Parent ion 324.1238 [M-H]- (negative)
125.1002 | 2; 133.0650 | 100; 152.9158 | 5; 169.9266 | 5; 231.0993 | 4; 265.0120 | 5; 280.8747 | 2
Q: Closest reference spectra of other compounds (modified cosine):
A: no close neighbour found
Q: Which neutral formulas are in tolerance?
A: C19H19NO4 (-1.0 ppm), C14H28ClNOS2 (+3.1 ppm), C9H21Cl2N9 (+4.2 ppm); 45 CHNOPSFCl formulas within 10 ppm
Q: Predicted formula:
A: C19H19NO4
Q: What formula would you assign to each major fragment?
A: 133.0650 C9H9O-
Q: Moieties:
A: carboxylic acid, amide, benzene ring
Q: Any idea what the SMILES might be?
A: CC1Cc2cc(C(=O)Nc3cccc(C(C)C(=O)O)c3)ccc2O1
Q: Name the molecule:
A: 2-[3-(2-methyl-2,3-dihydro-1-benzofuran-5-amido)phenyl]propanoic acid
Q: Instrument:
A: Bruker timsTOF Pro 2
Q: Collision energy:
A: 40 eV
Q: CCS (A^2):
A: 205.3
